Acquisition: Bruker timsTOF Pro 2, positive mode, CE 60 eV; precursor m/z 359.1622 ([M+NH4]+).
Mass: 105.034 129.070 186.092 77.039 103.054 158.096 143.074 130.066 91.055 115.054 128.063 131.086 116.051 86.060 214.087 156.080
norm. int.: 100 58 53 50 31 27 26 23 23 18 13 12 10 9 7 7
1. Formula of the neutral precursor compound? C16H23NO5S
2. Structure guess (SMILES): COCc1ccccc1S(=O)(=O)N1CCOC2(CCOCC2)C1
